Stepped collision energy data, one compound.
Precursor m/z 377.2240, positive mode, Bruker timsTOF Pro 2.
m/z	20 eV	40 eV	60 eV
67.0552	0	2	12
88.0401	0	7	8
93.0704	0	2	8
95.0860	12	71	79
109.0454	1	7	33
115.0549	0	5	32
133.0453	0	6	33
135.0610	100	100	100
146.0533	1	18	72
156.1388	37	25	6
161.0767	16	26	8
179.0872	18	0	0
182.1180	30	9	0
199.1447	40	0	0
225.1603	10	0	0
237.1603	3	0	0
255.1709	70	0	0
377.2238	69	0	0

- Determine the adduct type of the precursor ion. [M+H]+
- Formula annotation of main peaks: 255.1709 C13H23N2O3+, 199.1447 C10H19N2O2+, 182.1180 C10H16NO2+, 179.0872 C11H12FO+, 161.0767 C11H10F+, 156.1388 C9H18NO+, 146.0533 C10H7F+, 135.0610 C9H8F+
- So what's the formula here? C21H29FN2O3
- Any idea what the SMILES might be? O=C(NC1CCOC(c2ccc(F)cc2)C1)N1CCOCC2(CCCC2)C1
- State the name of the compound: N-[2-(4-fluorophenyl)oxan-4-yl]-7-oxa-10-azaspiro[4.6]undecane-10-carboxamide
